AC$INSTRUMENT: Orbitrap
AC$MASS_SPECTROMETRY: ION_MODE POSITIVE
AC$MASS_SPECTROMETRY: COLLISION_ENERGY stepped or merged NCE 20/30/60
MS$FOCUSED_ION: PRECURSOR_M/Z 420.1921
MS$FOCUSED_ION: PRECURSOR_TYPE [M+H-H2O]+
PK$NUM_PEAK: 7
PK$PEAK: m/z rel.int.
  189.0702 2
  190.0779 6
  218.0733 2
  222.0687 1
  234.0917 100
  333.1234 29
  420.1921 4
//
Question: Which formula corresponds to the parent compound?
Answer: C24H27N3O5
Question: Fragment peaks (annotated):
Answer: 333.1234 C20H17N2O3+, 234.0917 C16H12NO+, 190.0779 C15H10+
Question: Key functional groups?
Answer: amide; alcohol; tertiary amine; benzene ring; morpholine; alkyne
Question: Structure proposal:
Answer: CC(O)C(NC(=O)c1ccc(C#Cc2ccc(CN3CCOCC3)cc2)cc1)C(=O)NO
